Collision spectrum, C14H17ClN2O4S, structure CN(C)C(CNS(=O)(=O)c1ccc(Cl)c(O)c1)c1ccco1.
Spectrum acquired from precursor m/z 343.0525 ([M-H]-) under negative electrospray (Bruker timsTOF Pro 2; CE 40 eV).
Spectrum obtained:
BEGIN PEAKS
125.988 | 100%
204.961 | 55%
140.998 | 46%
190.957 | 14%
189.949 | 12%
343.053 | 9%
142.990 | 5%
206.014 | 3%
141.982 | 3%
217.970 | 2%
END PEAKS
